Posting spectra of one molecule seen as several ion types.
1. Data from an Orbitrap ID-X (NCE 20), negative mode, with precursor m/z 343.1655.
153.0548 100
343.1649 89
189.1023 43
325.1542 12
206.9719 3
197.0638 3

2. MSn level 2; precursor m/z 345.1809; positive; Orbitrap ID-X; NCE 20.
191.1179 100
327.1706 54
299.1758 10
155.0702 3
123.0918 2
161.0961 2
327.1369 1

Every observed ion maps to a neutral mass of 344.1728 from 343.1655 as [M-H]-; 344.1736 from 345.1809 as [M+H]+.
FORMULA: C19H24N2O4
FRAGMENTS: from the [M+H]+ precursor, 327.1706 C19H23N2O3+, 299.1758 C18H23N2O2+, 191.1179 C11H15N2O+
SMILES: c1(C)c(NC(=O)C2CC2)cccc1NC(=O)C1CCCCC1C(=O)O
